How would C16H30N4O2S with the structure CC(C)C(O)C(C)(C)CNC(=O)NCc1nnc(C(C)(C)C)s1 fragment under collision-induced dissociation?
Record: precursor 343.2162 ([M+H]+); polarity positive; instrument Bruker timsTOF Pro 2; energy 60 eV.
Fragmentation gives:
Major [> 30 %]: [143.064 87.002]
Moderate [5–30 %]: [127.058 99.027 93.070 91.055 77.039]
Minor [≤ 5 %]: [112.035]
Ion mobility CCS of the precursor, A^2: 187.4
